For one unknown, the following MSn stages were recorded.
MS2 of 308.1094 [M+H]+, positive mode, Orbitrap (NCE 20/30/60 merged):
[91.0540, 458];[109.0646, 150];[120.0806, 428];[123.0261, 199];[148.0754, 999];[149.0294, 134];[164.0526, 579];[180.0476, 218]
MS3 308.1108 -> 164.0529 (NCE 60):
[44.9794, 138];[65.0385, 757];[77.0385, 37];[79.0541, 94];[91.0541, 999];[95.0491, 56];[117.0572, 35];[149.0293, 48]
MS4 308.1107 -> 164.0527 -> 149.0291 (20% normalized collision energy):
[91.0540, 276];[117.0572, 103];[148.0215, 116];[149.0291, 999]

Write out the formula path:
C19H18NOS+ -(C10H8O)-> C9H10NS+ -(CH3)-> C8H7NS+
What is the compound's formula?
C19H17NOS
Please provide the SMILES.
Cc1cccc(N(C)C(=S)Oc2ccc3ccccc3c2)c1
Substance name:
tolnaftate
